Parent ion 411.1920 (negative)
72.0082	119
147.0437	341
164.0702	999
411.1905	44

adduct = [M-H]-
formula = C23H28N2O5
precursor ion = C23H27N2O5-
smiles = COc1ccc(C2(CNC(=O)NC(Cc3ccccc3)C(=O)O)CCOCC2)cc1
instrument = Orbitrap ID-X
collision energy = merged NCE 15/20/30/60
